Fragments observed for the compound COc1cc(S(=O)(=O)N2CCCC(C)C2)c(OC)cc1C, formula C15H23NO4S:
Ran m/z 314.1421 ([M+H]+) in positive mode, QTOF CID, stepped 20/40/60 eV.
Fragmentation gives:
91.0548 61 C7H7+
98.0970 20 C6H12N+
123.0810 36 C8H11O+
139.0760 22 C8H11O2+
151.0758 42 C9H11O2+
167.0709 23
215.0380 35 C9H11O4S+
314.1425 100 C15H24NO4S+
Ion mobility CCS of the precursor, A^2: 168.5
